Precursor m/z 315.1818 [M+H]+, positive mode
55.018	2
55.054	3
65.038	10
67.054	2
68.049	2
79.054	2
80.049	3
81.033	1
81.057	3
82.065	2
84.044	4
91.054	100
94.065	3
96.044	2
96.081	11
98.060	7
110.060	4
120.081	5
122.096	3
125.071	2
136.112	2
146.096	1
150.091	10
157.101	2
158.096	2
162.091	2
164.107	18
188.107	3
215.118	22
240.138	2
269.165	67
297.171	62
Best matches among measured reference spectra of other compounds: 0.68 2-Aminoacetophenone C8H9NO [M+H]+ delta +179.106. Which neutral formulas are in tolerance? C17H22N4O2 (+0.8 ppm), C13H27FO7 (+1.4 ppm), C14H23FN4O3 (-2.8 ppm), C9H26N6O4S (+2.9 ppm), C12H22F4N4O (+4.9 ppm); 14 CHNOPSFCl formulas within 5 ppm. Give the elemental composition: C17H22N4O2. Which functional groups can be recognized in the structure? lactam; alcohol; benzene ring. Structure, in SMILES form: CC(C)(O)c1cn(CC2CC(=O)N(Cc3ccccc3)C2)nn1. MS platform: Orbitrap ID-X, MSn scans merged into one pseudo-MS2. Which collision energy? stepped or merged NCE 15/20/40/60.
